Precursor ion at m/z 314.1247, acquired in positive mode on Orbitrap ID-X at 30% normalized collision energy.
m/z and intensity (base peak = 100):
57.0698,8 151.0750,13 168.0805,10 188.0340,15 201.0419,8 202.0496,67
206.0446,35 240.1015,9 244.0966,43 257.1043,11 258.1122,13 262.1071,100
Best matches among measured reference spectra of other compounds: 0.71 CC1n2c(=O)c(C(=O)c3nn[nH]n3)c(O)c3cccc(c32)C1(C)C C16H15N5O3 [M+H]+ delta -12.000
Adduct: [M+H]+
What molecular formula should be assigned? C15H15N5O3
Which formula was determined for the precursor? C15H16N5O3+
Which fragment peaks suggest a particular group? 57.0698 = butyl cation
Enter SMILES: CCCCn1c(=O)c(C(=O)c2nn[nH]n2)c(O)c2ccccc21
